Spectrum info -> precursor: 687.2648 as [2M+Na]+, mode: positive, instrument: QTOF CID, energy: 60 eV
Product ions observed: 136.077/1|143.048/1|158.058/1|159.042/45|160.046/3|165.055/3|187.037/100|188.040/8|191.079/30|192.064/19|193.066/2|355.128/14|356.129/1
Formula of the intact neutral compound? C17H20N2O5. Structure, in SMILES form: CC(C)(C)c1cc(C(=O)NC(C(=O)O)c2ccc(OC)cc2)no1.
